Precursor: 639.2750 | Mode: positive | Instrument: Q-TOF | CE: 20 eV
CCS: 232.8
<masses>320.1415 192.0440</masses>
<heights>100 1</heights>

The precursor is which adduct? [2M+H]+
Elemental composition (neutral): C16H18FN3O3
SMILES: c1(C(=O)N2CCN(CC)C(=O)C2)cc2c(OC)ccc(F)c2[nH]1
